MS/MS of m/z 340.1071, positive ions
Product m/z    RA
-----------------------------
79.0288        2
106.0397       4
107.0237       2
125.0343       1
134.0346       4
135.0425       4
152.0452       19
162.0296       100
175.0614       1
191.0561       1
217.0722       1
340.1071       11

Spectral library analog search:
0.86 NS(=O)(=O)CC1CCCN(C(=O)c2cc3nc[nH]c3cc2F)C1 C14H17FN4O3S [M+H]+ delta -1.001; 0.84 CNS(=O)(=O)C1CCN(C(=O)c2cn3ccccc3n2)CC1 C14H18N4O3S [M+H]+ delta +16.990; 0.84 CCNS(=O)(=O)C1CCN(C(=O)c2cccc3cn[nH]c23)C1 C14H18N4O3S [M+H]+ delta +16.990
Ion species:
[M+H]+
Which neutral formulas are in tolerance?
C12H19ClFN3O5 (+0.3 ppm), C16H14ClN7 (-0.3 ppm), C13H17N5O4S (-0.9 ppm), C12H15FN7O2P (-3.1 ppm), C10H18FN5O5S (-4.3 ppm); 36 CHNOPSFCl formulas within 5 ppm
Formula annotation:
C13H17N5O4S
What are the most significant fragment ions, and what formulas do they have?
162.0296 C7H4N3O2+; 135.0425 C6H5N3O+; 134.0346 C6H4N3O+; 106.0397 C5H4N3+
Substructure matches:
amide; sulfonamide; pyridine; piperazine; imidazole
Proposed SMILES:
CC1CN(C(=O)c2cnc3[nH]c(=O)[nH]c3c2)CCN1S(C)(=O)=O
Instrument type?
Orbitrap ID-X
CE:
NCE 20/30/60 merged
